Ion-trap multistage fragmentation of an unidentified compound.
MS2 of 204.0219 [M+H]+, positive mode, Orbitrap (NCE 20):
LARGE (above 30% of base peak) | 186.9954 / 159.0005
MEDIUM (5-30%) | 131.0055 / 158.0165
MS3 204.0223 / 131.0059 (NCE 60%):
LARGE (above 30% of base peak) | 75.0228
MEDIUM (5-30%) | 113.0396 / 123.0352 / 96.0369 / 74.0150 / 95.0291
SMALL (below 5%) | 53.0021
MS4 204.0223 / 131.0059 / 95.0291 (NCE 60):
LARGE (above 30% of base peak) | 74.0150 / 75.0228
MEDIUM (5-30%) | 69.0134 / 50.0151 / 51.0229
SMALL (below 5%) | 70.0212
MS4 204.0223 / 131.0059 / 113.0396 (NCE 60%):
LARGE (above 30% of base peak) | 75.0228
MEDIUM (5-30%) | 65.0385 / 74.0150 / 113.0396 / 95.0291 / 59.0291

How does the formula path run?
C8H8ClFNO2+, minus C2H3NO2 gives C6H5ClF+, minus ClH gives C6H4F+
Question: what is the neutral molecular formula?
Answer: C8H7ClFNO2
Question: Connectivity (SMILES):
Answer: NC(C(=O)O)c1ccc(Cl)c(F)c1
